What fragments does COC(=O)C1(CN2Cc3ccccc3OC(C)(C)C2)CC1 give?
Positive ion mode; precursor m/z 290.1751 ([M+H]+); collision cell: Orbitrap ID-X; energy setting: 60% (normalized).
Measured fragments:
strong (>30%): 53.0384 [C4H5+] 55.0540 [C4H7+] 83.0488 [C5H7O+] 84.0804 [C5H10N+] 107.0487 [C7H7O+]
medium (5-30%): 59.0489 [C3H7O+] 81.0330 [C5H5O+] 113.0590 [C6H9O2+]
